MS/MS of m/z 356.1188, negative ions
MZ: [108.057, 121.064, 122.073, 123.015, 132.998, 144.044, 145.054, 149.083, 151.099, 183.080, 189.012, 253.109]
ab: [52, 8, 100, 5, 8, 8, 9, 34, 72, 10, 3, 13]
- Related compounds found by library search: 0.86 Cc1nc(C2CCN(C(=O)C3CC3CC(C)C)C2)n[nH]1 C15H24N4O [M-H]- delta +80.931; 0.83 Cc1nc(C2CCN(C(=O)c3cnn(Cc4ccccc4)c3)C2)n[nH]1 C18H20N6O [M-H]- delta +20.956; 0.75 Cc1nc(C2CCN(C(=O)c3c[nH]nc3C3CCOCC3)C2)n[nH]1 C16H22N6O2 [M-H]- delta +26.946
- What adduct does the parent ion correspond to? [M-H]-
- What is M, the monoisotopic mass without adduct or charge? 357.1259
- Assigned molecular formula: C17H19N5O2S
- Major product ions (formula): 253.109 C14H13N4O-; 151.099 C7H11N4-; 149.083 C7H9N4-; 144.044 C9H6NO-; 132.998 C7H3NS-; 123.015 C6H5NS-; 122.073 C6H8N3-; 108.057 C5H6N3-
- The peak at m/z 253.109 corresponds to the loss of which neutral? C3H5NOS
- Substructures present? amide, lactam, thioether, benzene ring, pyrrolidine
- Proposed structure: Cc1nc(C2CCN(C(=O)c3ccc4c(c3)NC(=O)C(C)S4)C2)n[nH]1
- Which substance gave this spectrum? 2-methyl-6-[3-(5-methyl-1H-1,2,4-triazol-3-yl)pyrrolidine-1-carbonyl]-3,4-dihydro-2H-1,4-benzothiazin-3-one
- Which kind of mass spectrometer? Bruker timsTOF Pro 2
- Energy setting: 60 eV
- Collision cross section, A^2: 181.6
